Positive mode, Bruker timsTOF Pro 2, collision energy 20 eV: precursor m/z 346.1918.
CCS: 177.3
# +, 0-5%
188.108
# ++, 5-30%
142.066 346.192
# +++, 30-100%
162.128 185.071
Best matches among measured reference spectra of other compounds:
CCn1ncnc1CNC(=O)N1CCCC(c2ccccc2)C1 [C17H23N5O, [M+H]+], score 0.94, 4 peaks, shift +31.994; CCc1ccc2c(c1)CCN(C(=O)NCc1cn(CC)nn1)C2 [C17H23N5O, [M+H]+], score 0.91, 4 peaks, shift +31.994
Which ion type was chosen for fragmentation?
[M+H]+
What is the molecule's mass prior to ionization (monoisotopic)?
345.1841
Possible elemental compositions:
C22H23N3O (+1.2 ppm), C13H29ClFN3O4 (+4.2 ppm), C17H23F4N3 (+5.0 ppm); 36 CHNOPSFCl formulas within 10 ppm
Formula:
C22H23N3O
Assign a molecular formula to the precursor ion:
C22H24N3O+
Peak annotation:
185.071 C11H9N2O+; 162.128 C11H16N+; 142.066 C10H8N+
Groups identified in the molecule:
urea, benzene ring, pyridine, pyrrolidine
Can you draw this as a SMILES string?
O=C(NCc1cccc2cccnc12)N1CCCC1Cc1ccccc1
